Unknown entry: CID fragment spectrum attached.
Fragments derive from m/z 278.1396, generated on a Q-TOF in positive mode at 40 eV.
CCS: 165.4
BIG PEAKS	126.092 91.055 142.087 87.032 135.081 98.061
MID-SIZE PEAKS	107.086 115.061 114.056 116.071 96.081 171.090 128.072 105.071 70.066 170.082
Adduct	[M+H]+
Formula	C15H19NO4
Smiles	Cc1ccc(OC(C)C(=O)N2CCC(C(=O)O)C2)cc1
